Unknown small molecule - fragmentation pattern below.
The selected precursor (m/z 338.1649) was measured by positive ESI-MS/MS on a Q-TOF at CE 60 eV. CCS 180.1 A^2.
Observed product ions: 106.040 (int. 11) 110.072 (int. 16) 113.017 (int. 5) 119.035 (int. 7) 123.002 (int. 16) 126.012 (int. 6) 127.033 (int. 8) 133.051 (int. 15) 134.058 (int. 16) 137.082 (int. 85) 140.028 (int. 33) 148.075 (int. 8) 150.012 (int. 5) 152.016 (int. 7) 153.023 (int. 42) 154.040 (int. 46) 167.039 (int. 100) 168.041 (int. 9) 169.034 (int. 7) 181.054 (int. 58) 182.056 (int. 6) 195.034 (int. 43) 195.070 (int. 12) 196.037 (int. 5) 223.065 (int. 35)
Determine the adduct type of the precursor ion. [M+H]+
MolecularFormula: C15H23N5O2S
What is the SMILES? CC1CN(CCCNc2ncnc3c2NC(=O)CS3)CCCO1
